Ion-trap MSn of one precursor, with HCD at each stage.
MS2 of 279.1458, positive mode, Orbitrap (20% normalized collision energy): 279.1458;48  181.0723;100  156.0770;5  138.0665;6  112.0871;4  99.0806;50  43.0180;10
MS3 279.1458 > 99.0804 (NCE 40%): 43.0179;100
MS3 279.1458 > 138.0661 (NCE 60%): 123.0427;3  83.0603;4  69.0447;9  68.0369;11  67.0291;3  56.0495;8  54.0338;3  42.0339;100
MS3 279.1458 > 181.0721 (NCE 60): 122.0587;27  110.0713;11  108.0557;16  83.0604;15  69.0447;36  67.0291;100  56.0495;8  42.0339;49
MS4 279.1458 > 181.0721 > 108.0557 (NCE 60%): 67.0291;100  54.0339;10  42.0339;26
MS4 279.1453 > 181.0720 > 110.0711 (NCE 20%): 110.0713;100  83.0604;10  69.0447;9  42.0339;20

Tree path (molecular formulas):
C13H19N4O3+ -(C7H8N4O2)-> C6H11O+
C13H19N4O3+ -(C6H10O)-> C7H9N4O2+
{"adduct": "[M+H]+", "formula": "C13H18N4O3", "class": "Purines and purine derivatives", "smiles": "CC(=O)CCCCn1c(=O)c2c(ncn2C)n(C)c1=O", "name": "pentoxifylline"}
